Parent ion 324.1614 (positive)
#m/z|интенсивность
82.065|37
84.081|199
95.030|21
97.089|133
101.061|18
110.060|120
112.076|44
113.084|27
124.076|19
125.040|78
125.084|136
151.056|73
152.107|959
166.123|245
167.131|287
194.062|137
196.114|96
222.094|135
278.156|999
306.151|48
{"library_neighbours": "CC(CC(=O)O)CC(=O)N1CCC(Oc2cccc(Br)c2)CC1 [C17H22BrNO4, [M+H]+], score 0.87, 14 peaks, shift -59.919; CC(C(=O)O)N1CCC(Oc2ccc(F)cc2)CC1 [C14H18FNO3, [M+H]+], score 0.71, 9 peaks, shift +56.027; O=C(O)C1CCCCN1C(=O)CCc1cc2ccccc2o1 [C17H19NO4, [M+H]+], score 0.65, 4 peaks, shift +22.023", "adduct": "[M+H]+", "formula": "C17H22FNO4", "fragments": "278.156 C16H21FNO2+; 167.131 C10H17NO+; 166.123 C10H16NO+; 152.107 C9H14NO+; 84.081 C5H10N+", "groups": "carboxylic acid, amide, benzene ring, piperidine, aryl fluoride", "smiles": "CC(CC(=O)O)CC(=O)N1CCC(Oc2ccc(F)cc2)CC1", "instrument": "Bruker timsTOF Pro 2", "collision_energy": "40 eV", "ccs": "178.5"}
